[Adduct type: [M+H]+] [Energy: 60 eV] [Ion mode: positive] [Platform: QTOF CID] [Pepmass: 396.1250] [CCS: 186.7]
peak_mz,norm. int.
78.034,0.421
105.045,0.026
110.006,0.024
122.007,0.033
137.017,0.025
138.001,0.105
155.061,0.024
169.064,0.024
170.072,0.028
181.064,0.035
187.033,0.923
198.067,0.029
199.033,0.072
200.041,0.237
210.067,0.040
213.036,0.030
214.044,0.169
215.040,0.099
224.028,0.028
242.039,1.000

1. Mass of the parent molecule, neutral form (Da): 395.1164
2. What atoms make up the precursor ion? C18H18N7O2S+
3. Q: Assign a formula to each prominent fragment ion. 242.039 C12H8N3OS+, 214.044 C11H8N3S+, 200.041 C11H8N2S+, 199.033 C11H7N2S+, 78.034 C5H4N+
4. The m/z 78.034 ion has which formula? C5H4N+
5. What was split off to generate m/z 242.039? C6H10N4O
6. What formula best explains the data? C18H17N7O2S
7. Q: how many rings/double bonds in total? 14
8. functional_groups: urea; pyridine; thiophene; imidazole
9. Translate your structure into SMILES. O=C(Nc1c(-c2cccs2)nc2ccccn12)NC1COCC1n1ccnn1
